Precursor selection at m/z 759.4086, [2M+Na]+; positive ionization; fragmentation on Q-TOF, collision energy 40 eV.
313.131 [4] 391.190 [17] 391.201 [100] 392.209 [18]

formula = C22H28N2O3
smiles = CCOc1ccc(OCC(=O)NC2CCCN(Cc3ccccc3)C2)cc1
